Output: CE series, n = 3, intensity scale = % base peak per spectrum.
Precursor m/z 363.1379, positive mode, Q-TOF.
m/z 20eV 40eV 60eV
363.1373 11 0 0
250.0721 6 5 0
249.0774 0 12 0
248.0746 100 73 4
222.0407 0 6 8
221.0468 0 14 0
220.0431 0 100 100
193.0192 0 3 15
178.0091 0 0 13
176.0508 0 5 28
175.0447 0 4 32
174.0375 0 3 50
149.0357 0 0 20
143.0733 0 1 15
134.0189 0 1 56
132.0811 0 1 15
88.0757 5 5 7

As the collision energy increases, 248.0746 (C13H14NO2S+) gives way to 220.0431 (C11H10NO2S+) as the dominant ion.
Question: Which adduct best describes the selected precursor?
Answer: [M+H]+
Question: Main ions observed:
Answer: 248.0746 C13H14NO2S+; 220.0431 C11H10NO2S+; 193.0192 C9H7NO2S+; 178.0091 C9H6O2S+; 174.0375 C10H8NS+; 134.0189 C8H6S+
Question: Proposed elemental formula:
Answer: C18H22N2O4S
Question: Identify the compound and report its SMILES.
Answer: CCOC(=O)c1cc2cc(NC(C)C(=O)N3CCOCC3)ccc2s1
